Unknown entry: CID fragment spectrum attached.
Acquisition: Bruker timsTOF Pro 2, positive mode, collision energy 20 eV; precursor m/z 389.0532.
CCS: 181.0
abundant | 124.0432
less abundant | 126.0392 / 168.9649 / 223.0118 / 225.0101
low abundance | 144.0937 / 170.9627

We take [M+H]+, so the intact neutral weighs 389.0532 - 1.0073 = 388.0459 Da.
Elemental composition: C15H21BrN2O3S, +0.8 ppm, RDBE 6.
Peak-by-peak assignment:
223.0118 C11H12Br+, loss of C4H10N2O3S
168.9649 C7H6Br+, loss of C8H16N2O3S
124.0432 C3H10NO2S+, loss of C12H12BrNO
All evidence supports C15H21BrN2O3S with the connectivity CS(=O)(=O)CCNC(=O)NC(c1ccc(Br)cc1)C1CCC1.
